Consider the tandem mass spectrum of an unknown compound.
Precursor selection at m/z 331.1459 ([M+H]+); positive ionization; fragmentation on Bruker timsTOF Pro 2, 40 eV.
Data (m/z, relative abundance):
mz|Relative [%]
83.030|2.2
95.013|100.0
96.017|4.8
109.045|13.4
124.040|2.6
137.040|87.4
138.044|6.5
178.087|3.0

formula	C18H19FN2O3
smiles	Cc1ccc(F)c(C(=O)NC2CCN(C(=O)c3ccoc3)CC2)c1
